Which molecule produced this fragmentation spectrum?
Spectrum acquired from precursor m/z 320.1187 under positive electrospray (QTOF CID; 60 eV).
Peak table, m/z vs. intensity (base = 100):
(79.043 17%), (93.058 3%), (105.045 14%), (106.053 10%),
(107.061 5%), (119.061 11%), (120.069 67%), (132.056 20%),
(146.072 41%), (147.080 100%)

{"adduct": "[M+H]+", "neutral_mass": "319.1103", "fragments": "146.072 C8H8N3+, 132.056 C7H6N3+, 79.043 C5H5N+", "formula": "C14H17N5O2S", "groups": "aniline nitrogen; sulfonamide; benzene ring; imidazole; pyrazole", "smiles": "Cc1nc2cc(NS(=O)(=O)c3cnn(C(C)C)c3)ccc2[nH]1", "name": "N-(2-methyl-1H-1,3-benzodiazol-5-yl)-1-(propan-2-yl)-1H-pyrazole-4-sulfonamide"}
